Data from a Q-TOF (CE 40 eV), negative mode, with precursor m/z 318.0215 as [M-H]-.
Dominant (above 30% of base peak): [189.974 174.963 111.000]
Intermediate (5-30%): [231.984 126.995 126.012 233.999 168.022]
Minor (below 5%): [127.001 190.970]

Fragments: 233.999 C8H9ClNO3S-, 231.984 C8H7ClNO3S-, 189.974 C6H5ClNO2S-, 174.963 C6H4ClO2S-, 111.000 C6H4Cl-
Formula: C12H14ClNO5S
Groups: carboxylic acid, sulfonamide, benzene ring, morpholine, aryl chloride
Smiles: c1cc(Cl)ccc1S(=O)(=O)N1CCOC(CC(=O)O)C1
